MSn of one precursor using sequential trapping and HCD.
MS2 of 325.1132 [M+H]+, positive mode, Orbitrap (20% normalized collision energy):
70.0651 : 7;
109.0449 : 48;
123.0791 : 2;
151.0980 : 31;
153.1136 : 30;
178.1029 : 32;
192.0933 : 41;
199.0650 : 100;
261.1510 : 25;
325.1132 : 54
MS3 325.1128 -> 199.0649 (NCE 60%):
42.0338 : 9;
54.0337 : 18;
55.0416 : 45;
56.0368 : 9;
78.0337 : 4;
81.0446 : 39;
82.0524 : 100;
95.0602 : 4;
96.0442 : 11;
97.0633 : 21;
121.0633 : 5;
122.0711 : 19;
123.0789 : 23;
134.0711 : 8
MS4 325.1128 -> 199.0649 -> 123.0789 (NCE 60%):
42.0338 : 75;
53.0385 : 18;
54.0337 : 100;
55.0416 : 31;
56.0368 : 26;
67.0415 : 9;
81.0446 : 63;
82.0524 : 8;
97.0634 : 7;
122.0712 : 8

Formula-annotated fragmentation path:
C14H18FN4O2S+ -(C7H7FO)-> C7H11N4OS+ -(CH2NOS)-> C6H9N3+
What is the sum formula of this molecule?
C14H17FN4O2S
Library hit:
3-{1-[(3-FLUOROPHENYL)METHANESULFONYL]PYRROLIDIN-2-YL}-5-METHYL-4H-1,2,4-TRIAZOLE
Proposed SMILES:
Cc1nc(C2CCCN2S(=O)(=O)Cc2cccc(F)c2)n[nH]1
